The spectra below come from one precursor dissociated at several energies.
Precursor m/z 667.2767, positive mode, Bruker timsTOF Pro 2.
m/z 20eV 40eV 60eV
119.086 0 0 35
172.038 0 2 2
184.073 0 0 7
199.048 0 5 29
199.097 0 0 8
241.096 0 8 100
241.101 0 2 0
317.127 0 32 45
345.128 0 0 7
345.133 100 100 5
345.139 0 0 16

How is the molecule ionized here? [2M+Na]+
Molecular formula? C18H18N4O2
SMILES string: c12ccccc1c(=O)n(CC(=O)NC(C)c1ccccc1C)nn2
